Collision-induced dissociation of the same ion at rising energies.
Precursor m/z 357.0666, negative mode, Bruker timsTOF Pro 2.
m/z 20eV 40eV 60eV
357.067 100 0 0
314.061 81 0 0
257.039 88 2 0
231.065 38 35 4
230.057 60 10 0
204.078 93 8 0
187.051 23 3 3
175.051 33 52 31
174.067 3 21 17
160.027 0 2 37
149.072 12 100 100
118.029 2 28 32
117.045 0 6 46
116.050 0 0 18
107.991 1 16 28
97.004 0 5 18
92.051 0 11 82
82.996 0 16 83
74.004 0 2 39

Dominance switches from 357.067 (C16H13N4O4S-) to 149.072 (C8H9N2O-) across the collision energy range.
Adduct: [M-H]-
Formula: C16H14N4O4S
Smiles: CNC(=O)c1cccc(NC(=O)Cn2nc(-c3cccs3)oc2=O)c1
Name: N-methyl-3-{2-[2-oxo-5-(thiophen-2-yl)-2,3-dihydro-1,3,4-oxadiazol-3-yl]acetamido}benzamide
